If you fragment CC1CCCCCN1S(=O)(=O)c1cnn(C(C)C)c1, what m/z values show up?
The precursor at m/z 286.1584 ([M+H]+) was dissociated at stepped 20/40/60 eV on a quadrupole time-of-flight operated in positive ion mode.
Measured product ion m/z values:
83.024 5.6;
84.081 2.7 [C5H10N+];
97.102 7.1 [C7H13+];
98.097 6.2 [C6H12N+];
112.113 15.1 [C7H14N+];
130.992 100.0 [C3H3N2O2S+];
160.018 9.1;
173.038 93.6 [C6H9N2O2S+];
190.065 11.6 [C6H12N3O2S+];
202.065 20.1 [C7H12N3O2S+];
244.112 52.6 [C10H18N3O2S+];
286.159 78.3 [C13H24N3O2S+]
